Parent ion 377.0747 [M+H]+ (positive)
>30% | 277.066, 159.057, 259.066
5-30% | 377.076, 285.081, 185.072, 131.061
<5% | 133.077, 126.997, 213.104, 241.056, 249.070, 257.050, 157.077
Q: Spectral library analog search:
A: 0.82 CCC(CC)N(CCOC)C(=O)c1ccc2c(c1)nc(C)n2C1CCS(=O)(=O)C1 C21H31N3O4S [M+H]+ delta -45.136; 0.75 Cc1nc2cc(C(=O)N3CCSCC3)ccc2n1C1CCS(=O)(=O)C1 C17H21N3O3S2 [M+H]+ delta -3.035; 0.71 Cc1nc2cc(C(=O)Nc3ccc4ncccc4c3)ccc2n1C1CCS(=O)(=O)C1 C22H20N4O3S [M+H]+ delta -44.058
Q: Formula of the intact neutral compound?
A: C16H16N4O3S2
Q: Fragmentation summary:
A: 285.081 C14H13N4OS+, 277.066 C13H13N2O3S+, 259.066 C12H11N4OS+, 185.072 C11H9N2O+, 159.057 C9H7N2O+
Q: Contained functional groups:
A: amide, sulfone, benzene ring, imidazole, thiazole
Q: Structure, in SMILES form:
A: Cc1nc2cc(C(=O)Nc3nccs3)ccc2n1C1CCS(=O)(=O)C1
Q: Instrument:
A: Bruker timsTOF Pro 2
Q: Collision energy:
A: 40 eV
Q: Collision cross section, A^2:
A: 193.3
